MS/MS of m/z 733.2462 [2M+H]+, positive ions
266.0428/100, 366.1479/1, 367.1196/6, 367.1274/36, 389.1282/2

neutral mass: 366.1191
formula: C18H17F3N2O3
fragments: 266.0428 C13H7F3NO2+
smiles: O=C(NC1CCOCC1)c1ccc(Oc2ccc(C(F)(F)F)cn2)cc1
instrument: Bruker timsTOF Pro 2
collision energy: 40 eV
ccs: 267.3
